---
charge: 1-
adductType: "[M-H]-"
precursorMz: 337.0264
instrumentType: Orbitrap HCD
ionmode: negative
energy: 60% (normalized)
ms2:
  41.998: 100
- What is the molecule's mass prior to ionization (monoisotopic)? 338.0337
- Formula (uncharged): C14H12Cl2N4O2
- What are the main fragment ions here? 41.998 CNO-
- functional_groups: amide; benzene ring; aryl chloride
- Write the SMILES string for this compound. N(CCNC(=O)c1cnccn1)C(=O)c1ccc(Cl)cc1Cl
